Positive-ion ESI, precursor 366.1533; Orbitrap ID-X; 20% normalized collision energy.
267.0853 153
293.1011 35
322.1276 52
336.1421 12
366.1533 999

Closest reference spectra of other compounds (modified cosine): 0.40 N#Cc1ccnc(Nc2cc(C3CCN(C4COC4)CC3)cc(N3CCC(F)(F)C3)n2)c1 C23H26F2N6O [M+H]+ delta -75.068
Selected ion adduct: [M+H]+
Mass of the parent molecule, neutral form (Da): 365.1463
Formula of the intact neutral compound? C17H18F3N5O
Give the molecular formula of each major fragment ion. 322.1276 C15H15F3N5+; 293.1011 C14H12F3N4+; 267.0853 C12H10F3N4+
Fragment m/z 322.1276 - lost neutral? C2H4O
Notes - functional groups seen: tertiary amine; pyridine; piperazine; pyrimidine; trifluoromethyl
Identify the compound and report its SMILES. FC(F)(F)c1cc(N2CCN(C3COC3)CC2)nc(-c2cccnc2)n1
